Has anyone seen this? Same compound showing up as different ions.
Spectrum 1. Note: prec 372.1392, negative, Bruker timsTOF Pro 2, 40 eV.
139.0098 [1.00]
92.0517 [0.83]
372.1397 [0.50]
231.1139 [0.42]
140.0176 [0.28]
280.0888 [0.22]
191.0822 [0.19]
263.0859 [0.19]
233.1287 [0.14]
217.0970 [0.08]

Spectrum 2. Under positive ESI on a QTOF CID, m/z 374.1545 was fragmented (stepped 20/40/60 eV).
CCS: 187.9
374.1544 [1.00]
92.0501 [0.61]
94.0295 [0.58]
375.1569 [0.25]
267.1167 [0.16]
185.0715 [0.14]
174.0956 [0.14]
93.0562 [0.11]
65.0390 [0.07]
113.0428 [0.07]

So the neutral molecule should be 373.1465 from 372.1392 as [M-H]-, 373.1472 from 374.1545 as [M+H]+.
Formula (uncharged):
C19H23N3O3S
Write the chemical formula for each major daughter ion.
from the [M-H]- precursor, 231.1139 C13H15N2O2-; 191.0822 C10H11N2O2-; 140.0176 C6H6NOS-; 139.0098 C6H5NOS-; 92.0517 C6H6N-
Resolved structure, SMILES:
O=C(c1cc[nH]c1)N1CCOC2(CCS(=O)(=Nc3ccccc3)CC2)C1
What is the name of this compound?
9-(phenylimino)-4-(1H-pyrrole-3-carbonyl)-1-oxa-9lambda6-thia-4-azaspiro[5.5]undecan-9-one
